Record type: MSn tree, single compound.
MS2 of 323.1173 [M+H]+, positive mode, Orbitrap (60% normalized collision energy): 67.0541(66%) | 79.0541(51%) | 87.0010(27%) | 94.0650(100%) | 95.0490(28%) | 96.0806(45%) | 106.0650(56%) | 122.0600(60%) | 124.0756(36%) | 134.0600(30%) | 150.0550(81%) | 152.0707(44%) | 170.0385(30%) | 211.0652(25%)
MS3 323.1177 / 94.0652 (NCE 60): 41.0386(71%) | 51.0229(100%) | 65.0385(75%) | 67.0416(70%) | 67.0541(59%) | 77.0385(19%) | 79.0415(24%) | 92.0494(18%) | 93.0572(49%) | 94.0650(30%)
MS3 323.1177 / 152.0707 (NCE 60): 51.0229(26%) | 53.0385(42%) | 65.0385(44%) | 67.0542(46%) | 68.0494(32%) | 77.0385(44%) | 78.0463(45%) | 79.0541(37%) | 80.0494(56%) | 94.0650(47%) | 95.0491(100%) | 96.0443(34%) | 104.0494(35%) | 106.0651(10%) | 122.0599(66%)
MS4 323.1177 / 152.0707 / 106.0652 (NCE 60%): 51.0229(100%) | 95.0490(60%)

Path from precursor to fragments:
C14H19N4O3S+, minus C8H11N3O3S gives C6H8N+
C14H19N4O3S+, minus C6H9N3OS gives C8H10NO2+, minus CH2O2 gives C7H8N+
Q: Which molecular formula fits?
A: C14H18N4O3S
Q: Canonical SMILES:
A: CCCc1nnc(NC(=O)c2coc(C3CCOCC3)n2)s1
